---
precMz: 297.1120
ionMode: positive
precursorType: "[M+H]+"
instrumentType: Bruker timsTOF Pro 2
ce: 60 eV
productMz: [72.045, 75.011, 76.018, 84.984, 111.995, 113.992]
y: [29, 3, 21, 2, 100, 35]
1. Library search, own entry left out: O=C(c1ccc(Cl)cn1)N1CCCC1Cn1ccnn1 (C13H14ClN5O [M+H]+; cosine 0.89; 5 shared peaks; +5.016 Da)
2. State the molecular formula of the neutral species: C13H17ClN4O2
3. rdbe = 7
4. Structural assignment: O=C(c1cc(Cl)ccn1)N1CCN(C(=O)N(C)C)CC1
